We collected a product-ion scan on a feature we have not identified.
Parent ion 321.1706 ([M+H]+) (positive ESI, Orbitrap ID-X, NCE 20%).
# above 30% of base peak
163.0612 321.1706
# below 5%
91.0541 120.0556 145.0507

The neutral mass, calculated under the [M+H]+ assumption, is 321.1706 - 1.0073 = 320.1633 Da.
There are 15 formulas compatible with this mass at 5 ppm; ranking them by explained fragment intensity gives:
C19H20N4O -1.2 ppm, 100%
C16H21FN4O2 -4.8 ppm, 100%
C19H28S2 +0.3 ppm, 89%
C11H22ClFN8 -2.1 ppm, 89%
C16H29FOS2 -3.3 ppm, 83%
Candidate C19H20N4O preferred (-1.2 ppm, RDBE 12); candidates such as C16H21FN4O2 achieve the same coverage only with more heteroatom kinds.
Major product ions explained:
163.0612 C7H7N4O+, loss of C12H14
145.0507 C7H5N4+, loss of C12H16O
120.0556 C6H6N3+, loss of C13H15NO
91.0541 C7H7+, loss of C12H14N4O; benzyl/tropylium
Substructures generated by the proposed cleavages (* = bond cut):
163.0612 *NC(=O)c1nccn2ccnc12
120.0556 *c1nccn2ccnc12
91.0541 *Cc1ccccc1
It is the C19H20N4O compound drawn as c1ccccc1CC1(CNC(=O)c2nccn3ccnc23)CCC1.
